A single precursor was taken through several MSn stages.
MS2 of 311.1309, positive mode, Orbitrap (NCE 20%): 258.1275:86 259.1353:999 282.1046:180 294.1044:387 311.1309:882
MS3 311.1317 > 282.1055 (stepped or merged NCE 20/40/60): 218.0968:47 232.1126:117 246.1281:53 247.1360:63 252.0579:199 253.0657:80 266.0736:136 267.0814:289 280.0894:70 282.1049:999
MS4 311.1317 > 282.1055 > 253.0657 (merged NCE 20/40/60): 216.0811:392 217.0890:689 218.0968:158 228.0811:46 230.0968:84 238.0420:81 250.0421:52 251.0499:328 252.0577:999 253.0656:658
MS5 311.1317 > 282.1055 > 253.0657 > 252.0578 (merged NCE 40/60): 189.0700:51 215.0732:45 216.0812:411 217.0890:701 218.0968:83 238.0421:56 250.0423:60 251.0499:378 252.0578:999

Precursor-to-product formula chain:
C19H20ClN2+ -(CH3N)-> C18H17ClN+ -(C2H5)-> C16H12ClN+ -(H)-> C16H11ClN+
1. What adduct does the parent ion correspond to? [M+H]+
2. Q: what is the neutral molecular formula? C19H19ClN2
3. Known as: Desloratadine
4. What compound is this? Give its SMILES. Clc1ccc2c(c1)CCc1cccnc1C2=C1CCNCC1
